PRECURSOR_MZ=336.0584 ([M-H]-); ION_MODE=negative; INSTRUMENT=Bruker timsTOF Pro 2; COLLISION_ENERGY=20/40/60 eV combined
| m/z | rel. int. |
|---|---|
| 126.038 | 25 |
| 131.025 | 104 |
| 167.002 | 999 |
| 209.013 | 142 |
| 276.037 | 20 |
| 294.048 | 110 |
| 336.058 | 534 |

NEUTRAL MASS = 337.0652
CANDIDATE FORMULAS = C15H16ClN3O2S (+1.5 ppm), C17H17Cl2NO2 (+6.1 ppm), C11H20N3O3PS2 (-8.0 ppm), C14H13FN3O4P (+8.6 ppm); 95 CHNOPSFCl formulas within 10 ppm
FORMULA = C15H16ClN3O2S
SMILES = CC(=O)Nc1ccc(Cl)cc1NC(=O)c1cnc(C(C)C)s1
